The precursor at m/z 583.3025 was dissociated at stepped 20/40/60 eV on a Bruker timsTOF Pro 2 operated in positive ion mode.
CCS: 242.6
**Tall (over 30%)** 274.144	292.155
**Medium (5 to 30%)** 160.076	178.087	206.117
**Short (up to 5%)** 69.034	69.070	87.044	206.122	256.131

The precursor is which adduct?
[2M+H]+
What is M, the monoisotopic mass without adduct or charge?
291.1471
Empirical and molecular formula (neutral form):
C16H21NO4
Major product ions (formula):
292.155 C16H22NO4+; 274.144 C16H20NO3+; 206.117 C12H16NO2+; 178.087 C10H12NO2+; 160.076 C10H10NO+
What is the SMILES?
C1(C(=O)Nc2ccc(OCCCC(=O)O)cc2)CCCC1
What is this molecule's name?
4-(4-cyclopentaneamidophenoxy)butanoic acid
